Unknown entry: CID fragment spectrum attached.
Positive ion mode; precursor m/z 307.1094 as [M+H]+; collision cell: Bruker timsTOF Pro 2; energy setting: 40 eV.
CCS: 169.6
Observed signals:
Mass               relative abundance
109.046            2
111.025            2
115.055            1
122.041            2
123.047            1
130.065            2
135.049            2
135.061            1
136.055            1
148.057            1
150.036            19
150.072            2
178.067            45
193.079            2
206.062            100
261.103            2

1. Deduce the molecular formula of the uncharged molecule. C15H15FN2O4
2. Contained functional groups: carboxylic acid, amide, lactam, benzene ring, aryl fluoride
3. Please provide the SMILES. O=C(NC1(C(=O)O)CC1)c1cc(N2CCCC2=O)ccc1F
4. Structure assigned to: 1-[2-fluoro-5-(2-oxopyrrolidin-1-yl)benzamido]cyclopropane-1-carboxylic acid
